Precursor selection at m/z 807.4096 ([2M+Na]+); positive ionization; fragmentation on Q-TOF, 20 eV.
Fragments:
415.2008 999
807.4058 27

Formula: C24H28N2O3
